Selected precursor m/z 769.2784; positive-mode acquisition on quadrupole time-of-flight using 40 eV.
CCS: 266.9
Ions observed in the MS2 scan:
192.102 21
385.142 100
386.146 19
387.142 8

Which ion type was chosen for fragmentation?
[2M+H]+
Exact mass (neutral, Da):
384.1353
Proposed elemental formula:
C20H21ClN4O2
What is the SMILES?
c1(-c2nnc(CN3CCOC(c4cccc(O)c4)C3)n2C)ccc(Cl)cc1
